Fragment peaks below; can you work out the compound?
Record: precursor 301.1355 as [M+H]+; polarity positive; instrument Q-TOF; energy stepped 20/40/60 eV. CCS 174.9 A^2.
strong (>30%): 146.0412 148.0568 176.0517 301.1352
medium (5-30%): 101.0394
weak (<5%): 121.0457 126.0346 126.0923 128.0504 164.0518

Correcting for [M+H]+, the parent compound comes out at 301.1355 - 1.0073 = 300.1282 Da.
formula_candidates=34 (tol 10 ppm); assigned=C17H17FN2O2; error=+2.7 ppm; rdbe=10
Main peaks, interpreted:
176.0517 C10H7FNO+, loss of C7H11NO
148.0568 C9H7FN+, loss of C8H11NO2
146.0412 C9H5FN+, loss of C8H13NO2
Which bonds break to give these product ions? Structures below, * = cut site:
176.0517 *C(=O)c1cnc2ccc(F)cc2c1
148.0568 *c1cnc2ccc(F)cc2c1
146.0412 *c1cnc2ccc(F)cc2c1
Result: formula C17H17FN2O2, SMILES O=C(c1cnc2ccc(F)cc2c1)N1CCOC(C2CC2)C1
